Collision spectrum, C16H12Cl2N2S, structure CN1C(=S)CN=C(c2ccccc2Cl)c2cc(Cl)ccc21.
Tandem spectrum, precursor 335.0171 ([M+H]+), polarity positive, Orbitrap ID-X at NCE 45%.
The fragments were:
- intense: 261.0107 [C14H9Cl2N+]	302.0375
- moderate: 226.0419 [C14H9ClN+]	335.0171 [C16H13Cl2N2S+]
- faint: 267.0688	289.0298 [C15H11Cl2N2+]	319.9938 [C15H10Cl2N2S+]
